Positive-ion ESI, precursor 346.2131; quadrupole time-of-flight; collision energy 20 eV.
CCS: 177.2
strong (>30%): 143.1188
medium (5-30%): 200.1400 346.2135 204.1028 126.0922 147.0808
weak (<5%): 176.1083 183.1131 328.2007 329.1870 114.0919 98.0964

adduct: [M+H]+
formula: C19H27N3O3
smiles: Cc1ccc(CCC(=O)NCC(=O)N2CC(C(N)=O)CCC2C)cc1
